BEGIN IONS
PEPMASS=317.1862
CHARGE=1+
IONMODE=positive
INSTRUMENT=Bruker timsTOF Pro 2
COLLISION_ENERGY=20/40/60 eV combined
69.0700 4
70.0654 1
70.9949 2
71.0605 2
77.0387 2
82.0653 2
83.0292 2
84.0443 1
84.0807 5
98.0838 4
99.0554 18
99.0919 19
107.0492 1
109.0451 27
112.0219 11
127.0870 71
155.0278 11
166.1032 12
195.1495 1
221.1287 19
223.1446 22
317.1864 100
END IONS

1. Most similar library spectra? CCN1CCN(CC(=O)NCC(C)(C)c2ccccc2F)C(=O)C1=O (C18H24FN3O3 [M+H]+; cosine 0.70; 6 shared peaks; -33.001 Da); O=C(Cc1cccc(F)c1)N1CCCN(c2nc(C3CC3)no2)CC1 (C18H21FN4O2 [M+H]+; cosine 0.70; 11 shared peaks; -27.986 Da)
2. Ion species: [M+H]+
3. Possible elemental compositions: C18H24N2O3 (+0.7 ppm), C12H25N6O2P (+4.0 ppm), C11H21FN8O2 (+5.6 ppm), C18H27ClF2 (+6.3 ppm); 25 CHNOPSFCl formulas within 10 ppm
4. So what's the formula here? C18H24N2O3
5. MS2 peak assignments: 223.1446 C12H19N2O2+; 221.1287 C12H17N2O2+; 127.0870 C6H11N2O+; 99.0919 C5H11N2+; 98.0838 C5H10N2+; 84.0807 C5H10N+; 69.0700 C5H9+
6. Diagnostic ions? 77.0387 = phenyl
7. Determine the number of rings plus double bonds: 8
8. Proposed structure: c1cccc(OC(=O)N2CCCN(C(=O)CCC3CC3)CC2)c1
